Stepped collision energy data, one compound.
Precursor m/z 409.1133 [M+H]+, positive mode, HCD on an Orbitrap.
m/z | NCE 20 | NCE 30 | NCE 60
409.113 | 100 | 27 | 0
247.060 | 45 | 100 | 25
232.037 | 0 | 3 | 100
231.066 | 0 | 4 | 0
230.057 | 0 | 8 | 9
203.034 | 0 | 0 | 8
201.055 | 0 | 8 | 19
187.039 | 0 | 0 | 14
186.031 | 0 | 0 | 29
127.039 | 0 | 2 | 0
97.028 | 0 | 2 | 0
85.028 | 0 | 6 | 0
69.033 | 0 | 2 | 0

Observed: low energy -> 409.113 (C19H21O10+) base peak; high energy -> 232.037 (C12H8O5+) base peak.
fragments	247.060 C13H11O5+, 232.037 C12H8O5+, 201.055 C12H9O3+, 187.039 C11H7O3+, 186.031 C11H6O3+
formula	C19H20O10
class	1-benzopyrans
np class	Polyketides; Chromanes
name	Khelloside
smiles	COc1c2ccoc2cc2oc(COC3OC(CO)C(O)C(O)C3O)cc(=O)c12
main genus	Ammi
